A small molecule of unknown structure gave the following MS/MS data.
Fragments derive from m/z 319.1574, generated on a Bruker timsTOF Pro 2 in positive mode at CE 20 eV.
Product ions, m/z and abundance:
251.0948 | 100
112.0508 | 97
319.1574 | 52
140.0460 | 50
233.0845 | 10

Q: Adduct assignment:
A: [M+H]+
Q: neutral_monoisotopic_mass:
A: 318.1492
Q: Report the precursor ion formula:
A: C16H20FN4O2+
Q: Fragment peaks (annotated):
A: 251.0948 C11H12FN4O2+, 233.0845 C11H10FN4O+, 140.0460 C5H6N3O2+, 112.0508 C4H6N3O+
Q: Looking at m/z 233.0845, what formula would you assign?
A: C11H10FN4O+
Q: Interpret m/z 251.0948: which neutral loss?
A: C5H8
Q: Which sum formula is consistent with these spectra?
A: C16H19FN4O2
Q: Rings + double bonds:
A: 9
Q: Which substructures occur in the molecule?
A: amide; benzene ring; aryl fluoride
Q: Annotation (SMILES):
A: Cn1cnn(CC(=O)N(c2cccc(F)c2)C2CCCC2)c1=O
